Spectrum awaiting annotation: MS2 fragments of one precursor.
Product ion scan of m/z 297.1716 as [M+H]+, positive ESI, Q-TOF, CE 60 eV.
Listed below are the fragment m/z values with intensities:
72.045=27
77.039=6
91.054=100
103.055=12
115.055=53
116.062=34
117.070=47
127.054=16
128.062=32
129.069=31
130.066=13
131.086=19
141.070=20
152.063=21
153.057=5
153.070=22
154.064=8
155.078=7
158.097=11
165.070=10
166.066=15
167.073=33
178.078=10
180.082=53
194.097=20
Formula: C17H20N4O
Smiles: CN(C)C(=O)c1ccc(N2CCc3ccccc3CC2)nn1
